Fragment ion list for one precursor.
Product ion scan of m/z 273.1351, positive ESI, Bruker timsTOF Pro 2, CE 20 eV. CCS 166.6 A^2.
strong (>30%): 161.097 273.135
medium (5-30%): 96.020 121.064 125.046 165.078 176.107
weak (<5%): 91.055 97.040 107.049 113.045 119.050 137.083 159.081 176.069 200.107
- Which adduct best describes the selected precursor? [M+H]+
- Exact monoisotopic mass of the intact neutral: 272.1273
- Formula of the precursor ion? C14H17N4O2+
- Note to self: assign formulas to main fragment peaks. 176.107 C11H14NO+, 165.078 C7H9N4O+, 161.097 C11H13O+, 125.046 C4H5N4O+, 121.064 C8H9O+
- Molecular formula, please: C14H16N4O2
- Identify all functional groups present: amide; methoxy; benzene ring; pyrrolidine
- Proposed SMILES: COc1ccc(C2CCN(C(=O)c3cn[nH]n3)C2)cc1
- Which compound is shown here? 4-[3-(4-methoxyphenyl)pyrrolidine-1-carbonyl]-1H-1,2,3-triazole
